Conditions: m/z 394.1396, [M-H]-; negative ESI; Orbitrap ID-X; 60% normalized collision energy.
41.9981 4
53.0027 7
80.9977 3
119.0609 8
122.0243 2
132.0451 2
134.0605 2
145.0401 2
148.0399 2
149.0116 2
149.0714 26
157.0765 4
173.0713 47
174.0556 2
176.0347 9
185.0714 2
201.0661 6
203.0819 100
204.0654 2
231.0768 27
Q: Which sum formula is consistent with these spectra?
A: C21H21N3O5
Q: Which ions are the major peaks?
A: 231.0768 C12H11N2O3-; 203.0819 C11H11N2O2-; 176.0347 C9H6NO3-; 173.0713 C10H9N2O-; 149.0714 C8H9N2O-
Q: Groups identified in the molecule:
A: amide, lactam, benzene ring, pyridine
Q: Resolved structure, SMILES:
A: c1nc2c(cc1NC(=O)C1CC(=O)N(c3ccc4c(c3)OCCO4)C1)COCC2
Q: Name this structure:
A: 1-(2,3-dihydro-1,4-benzodioxin-6-yl)-5-oxo-N-{5H,7H,8H-pyrano[4,3-b]pyridin-3-yl}pyrrolidine-3-carboxamide
